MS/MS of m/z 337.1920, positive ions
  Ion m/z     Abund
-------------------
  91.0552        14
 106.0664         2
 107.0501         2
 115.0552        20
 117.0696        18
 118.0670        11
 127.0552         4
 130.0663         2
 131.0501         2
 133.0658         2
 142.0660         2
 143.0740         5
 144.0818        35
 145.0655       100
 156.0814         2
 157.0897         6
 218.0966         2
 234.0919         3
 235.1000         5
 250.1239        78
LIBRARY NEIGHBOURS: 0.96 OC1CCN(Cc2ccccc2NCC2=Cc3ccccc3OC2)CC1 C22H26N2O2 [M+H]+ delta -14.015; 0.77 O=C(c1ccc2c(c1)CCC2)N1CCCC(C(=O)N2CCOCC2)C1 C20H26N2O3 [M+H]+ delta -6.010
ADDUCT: [M+H]+
FORMULA: C21H24N2O2
PRECURSOR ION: C21H25N2O2+
FRAGMENTS: 250.1239 C17H16NO+; 145.0655 C10H9O+; 144.0818 C10H10N+
SMILES: C1=C(CNc2ccccc2CN2CCOCC2)COc2ccccc21
INSTRUMENT: Bruker timsTOF Pro 2
COLLISION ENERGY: 20/40/60 eV combined
CCS: 176.3
